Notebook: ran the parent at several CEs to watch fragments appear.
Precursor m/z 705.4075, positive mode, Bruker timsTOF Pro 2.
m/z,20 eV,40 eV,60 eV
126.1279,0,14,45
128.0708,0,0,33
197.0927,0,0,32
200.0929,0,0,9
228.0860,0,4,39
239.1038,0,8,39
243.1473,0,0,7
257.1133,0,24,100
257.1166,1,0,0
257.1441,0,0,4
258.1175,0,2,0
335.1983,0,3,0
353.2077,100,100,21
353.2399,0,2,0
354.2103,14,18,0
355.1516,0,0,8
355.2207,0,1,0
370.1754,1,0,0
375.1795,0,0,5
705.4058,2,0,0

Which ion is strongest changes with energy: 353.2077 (C18H29N2O5+) at the low end, 257.1133 (C11H17N2O5+) at the high end.
Adduct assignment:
[2M+H]+
Q: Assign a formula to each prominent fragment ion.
353.2077 C18H29N2O5+, 257.1133 C11H17N2O5+, 239.1038 C11H15N2O4+, 197.0927 C9H13N2O3+, 128.0708 C6H10NO2+, 126.1279 C8H16N+
MolecularFormula:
C18H28N2O5
Proposed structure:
O=C(C1CC(=O)N(C2CCCCCC2)C1)N1CCOC(CC(=O)O)C1
